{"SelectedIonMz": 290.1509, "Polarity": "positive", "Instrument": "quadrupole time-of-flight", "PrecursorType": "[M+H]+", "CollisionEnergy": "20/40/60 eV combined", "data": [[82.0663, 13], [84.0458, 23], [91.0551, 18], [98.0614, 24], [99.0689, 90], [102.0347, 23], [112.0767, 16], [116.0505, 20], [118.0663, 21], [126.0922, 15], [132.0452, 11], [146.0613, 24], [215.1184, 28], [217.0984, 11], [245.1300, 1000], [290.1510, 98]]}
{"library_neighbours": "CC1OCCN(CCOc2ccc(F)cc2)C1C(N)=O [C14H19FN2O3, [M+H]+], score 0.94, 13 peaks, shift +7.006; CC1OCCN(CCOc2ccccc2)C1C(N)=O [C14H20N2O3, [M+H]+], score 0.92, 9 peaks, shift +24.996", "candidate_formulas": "C15H19N3O3 (+3.4 ppm), C9H21F2N3O5 (-4.5 ppm), C12H23N3O3S (-8.3 ppm), C15H22ClF2N (+9.5 ppm); 21 CHNOPSFCl formulas within 10 ppm", "formula": "C15H19N3O3", "precursor_ion": "C15H20N3O3+", "rdbe": "8", "groups": "amide; tertiary amine; nitrile; benzene ring; morpholine", "smiles": "CC1OCCN(CCOc2cccc(C#N)c2)C1C(N)=O"}
